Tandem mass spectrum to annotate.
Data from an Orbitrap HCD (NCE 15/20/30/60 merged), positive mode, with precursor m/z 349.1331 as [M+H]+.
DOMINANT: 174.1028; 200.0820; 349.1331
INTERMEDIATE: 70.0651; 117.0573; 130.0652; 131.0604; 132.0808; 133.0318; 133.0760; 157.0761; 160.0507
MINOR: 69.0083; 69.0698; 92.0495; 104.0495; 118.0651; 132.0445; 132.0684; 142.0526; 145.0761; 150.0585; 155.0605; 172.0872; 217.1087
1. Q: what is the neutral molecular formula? C16H20N4O3S
2. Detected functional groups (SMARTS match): sulfone; urea; benzene ring; pyrazole
3. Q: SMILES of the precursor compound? Cc1cc(NC(=O)NC2(C)CCS(=O)(=O)C2)nn1-c1ccccc1
